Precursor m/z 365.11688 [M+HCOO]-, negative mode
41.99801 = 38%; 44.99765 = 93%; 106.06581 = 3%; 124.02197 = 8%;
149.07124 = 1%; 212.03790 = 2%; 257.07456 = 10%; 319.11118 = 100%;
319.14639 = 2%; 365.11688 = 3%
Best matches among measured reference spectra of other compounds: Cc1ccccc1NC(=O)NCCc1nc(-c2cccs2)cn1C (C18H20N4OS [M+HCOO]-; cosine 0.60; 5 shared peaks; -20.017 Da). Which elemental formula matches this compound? C16H20N2O3S. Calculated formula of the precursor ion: C17H21N2O5S-. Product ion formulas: 319.11118 C16H19N2O3S-; 257.07456 C14H13N2OS-; 124.02197 C6H6NS-; 106.06581 C7H8N-; 41.99801 CNO-. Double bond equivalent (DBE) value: 8. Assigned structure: Cc1ccccc1NC(=O)NCC(OCCO)c1cccs1. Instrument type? Orbitrap ID-X. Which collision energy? NCE 15.
